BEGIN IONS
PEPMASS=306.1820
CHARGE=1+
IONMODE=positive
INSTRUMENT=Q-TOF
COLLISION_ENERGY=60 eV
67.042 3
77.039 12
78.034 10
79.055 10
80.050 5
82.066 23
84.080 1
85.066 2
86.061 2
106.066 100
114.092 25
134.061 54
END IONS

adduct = [M+H]+
neutral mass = 305.1739
formula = C16H23N3O3
fragments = 134.061 C8H8NO+; 114.092 C6H12NO+; 106.066 C7H8N+; 82.066 C5H8N+; 80.050 C5H6N+; 79.055 C6H7+; 78.034 C5H4N+; 77.039 C6H5+
groups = amide; methoxy; pyridine; pyrrolidine
smiles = CNC(=O)C1(COC)CCCN1C(=O)Cc1cccnc1C
